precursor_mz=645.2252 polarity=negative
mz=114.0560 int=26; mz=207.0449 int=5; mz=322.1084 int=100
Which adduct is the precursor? [2M-H]-. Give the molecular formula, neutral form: C19H17NO4. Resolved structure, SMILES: O=C(Cc1cc2c(ccc3ccccc32)o1)NC1CC(C(=O)O)C1. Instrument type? Bruker timsTOF Pro 2. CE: stepped 20/40/60 eV. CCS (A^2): 244.1.
